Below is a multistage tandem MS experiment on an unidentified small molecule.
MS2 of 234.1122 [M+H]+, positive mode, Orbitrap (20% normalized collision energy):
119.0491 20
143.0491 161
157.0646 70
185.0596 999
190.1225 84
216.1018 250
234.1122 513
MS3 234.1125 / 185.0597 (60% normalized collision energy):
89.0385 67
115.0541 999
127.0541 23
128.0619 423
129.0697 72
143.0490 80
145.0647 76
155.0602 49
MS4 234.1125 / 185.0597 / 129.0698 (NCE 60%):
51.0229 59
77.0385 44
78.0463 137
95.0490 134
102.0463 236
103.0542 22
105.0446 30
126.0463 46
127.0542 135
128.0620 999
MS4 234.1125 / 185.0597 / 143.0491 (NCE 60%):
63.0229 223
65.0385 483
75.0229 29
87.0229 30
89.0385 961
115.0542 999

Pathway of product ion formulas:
C13H16NO3+, minus CH7NO gives C12H9O2+, minus C2O2 gives C10H9+
C13H16NO3+, minus CH7NO gives C12H9O2+, minus C2H2O gives C10H7O+
Assigned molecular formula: C13H15NO3. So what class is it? Piperidines. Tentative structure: CN1C(=O)CCC(C(=O)O)C1c1ccccc1.
